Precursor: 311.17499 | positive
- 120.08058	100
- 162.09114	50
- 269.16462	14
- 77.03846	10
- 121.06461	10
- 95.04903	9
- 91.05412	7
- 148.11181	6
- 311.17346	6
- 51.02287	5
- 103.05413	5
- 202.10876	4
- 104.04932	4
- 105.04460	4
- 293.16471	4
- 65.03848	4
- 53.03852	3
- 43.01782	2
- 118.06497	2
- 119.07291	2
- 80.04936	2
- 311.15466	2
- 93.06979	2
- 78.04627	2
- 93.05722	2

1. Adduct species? [M+H]+
2. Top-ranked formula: C19H22N2O2
3. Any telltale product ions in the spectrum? 91.05412 = benzyl/tropylium, 77.03846 = phenyl
4. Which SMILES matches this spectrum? CC(=O)Nc1ccc(Cc2ccc(C)c(NC(C)=O)c2)cc1C
5. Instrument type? Orbitrap ID-X, MSn scans merged into one pseudo-MS2
6. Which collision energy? merged NCE 20/30/40/60
